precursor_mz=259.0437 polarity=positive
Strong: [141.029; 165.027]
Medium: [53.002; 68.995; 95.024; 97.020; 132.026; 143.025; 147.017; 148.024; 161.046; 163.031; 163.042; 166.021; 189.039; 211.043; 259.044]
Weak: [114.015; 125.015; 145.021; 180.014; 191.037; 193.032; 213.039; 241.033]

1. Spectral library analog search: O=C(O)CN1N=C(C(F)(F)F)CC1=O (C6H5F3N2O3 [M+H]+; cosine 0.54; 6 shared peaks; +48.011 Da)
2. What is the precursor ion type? [M+H]+
3. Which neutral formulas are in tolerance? C9H5F3N4O2 (-0.1 ppm), C11H11FO4S (+0.8 ppm), C11H9ClF2N2O (-2.8 ppm), C6H12ClFN4O2S (+4.2 ppm); 16 CHNOPSFCl formulas within 5 ppm
4. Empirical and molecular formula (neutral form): C9H5F3N4O2
5. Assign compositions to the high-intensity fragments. 211.043 C8H5F2N4O+; 148.024 C5H3F3N2+; 147.017 C5H2F3N2+
6. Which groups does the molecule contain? carboxylic acid; pyrazole; pyrimidine; trifluoromethyl
7. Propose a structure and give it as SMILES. O=C(O)c1ccn(-c2nccc(C(F)(F)F)n2)n1
8. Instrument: Orbitrap ID-X
9. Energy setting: NCE 60%
